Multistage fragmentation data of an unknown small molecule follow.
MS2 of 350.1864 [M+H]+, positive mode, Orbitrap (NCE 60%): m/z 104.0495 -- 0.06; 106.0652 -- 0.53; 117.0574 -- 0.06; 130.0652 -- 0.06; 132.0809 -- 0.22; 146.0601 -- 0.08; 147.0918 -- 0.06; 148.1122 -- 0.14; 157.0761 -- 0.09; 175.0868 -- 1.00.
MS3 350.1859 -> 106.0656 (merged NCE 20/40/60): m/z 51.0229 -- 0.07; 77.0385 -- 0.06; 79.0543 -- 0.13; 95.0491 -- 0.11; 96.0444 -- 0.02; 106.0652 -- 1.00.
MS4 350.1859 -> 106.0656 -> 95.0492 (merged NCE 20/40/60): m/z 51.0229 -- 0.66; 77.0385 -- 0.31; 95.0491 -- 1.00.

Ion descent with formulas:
C21H24N3O2+ -(C14H16N2O2)-> C7H8N+
MolecularFormula:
C21H23N3O2
Structure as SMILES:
CC1CCc2ccccc2N1C(=O)CNc1ccc2c(c1)C(=O)NCC2
